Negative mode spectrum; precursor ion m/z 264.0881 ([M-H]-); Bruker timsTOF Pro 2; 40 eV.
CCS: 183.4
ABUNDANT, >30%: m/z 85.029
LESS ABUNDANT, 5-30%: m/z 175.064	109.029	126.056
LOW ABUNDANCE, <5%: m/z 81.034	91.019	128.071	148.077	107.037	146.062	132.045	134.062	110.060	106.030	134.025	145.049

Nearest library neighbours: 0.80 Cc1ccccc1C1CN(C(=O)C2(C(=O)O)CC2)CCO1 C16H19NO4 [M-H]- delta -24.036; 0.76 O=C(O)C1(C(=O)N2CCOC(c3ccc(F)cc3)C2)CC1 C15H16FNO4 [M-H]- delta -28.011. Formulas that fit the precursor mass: C13H15NO5 (+1.3 ppm), C10H16FNO6 (-3.0 ppm), C14H11N5O (-3.7 ppm); 15 CHNOPSFCl formulas within 10 ppm. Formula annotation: C13H15NO5. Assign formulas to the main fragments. 126.056 C6H8NO2-; 109.029 C6H5O2-; 85.029 C4H5O2-. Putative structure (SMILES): O=C(O)C1(C(=O)N2CCOC(c3ccco3)C2)CC1. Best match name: 1-[2-(furan-2-yl)morpholine-4-carbonyl]cyclopropane-1-carboxylic acid.
